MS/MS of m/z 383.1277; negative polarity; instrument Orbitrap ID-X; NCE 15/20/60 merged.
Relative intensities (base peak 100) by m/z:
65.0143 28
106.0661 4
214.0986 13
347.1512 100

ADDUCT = [M+Cl]-
FORMULA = C20H20N4O2
FRAGMENTS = 347.1512 C20H19N4O2-; 214.0986 C12H12N3O-; 106.0661 C7H8N-
NAME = 1-methyl-N~3~,N~5~-bis(2-methylphenyl)-1H-pyrazole-3,5-dicarboxamide
SMILES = Cc1ccccc1NC(=O)c1cc(C(=O)Nc2ccccc2C)n(C)n1
